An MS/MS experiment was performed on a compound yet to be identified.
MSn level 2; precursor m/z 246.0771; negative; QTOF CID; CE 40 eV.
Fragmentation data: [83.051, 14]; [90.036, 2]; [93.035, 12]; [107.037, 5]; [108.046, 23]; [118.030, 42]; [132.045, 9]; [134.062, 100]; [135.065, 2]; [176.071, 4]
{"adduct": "[M-H]-", "neutral_mass": "247.0845", "precursor_ion": "C13H12NO4-", "formula": "C13H13NO4", "rdbe": "8", "groups": "carboxylic acid, amide, benzene ring", "smiles": "O=C(O)C1CN(C(=O)C2CC2)c2ccccc2O1", "name": "4-cyclopropanecarbonyl-3,4-dihydro-2H-1,4-benzoxazine-2-carboxylic acid"}
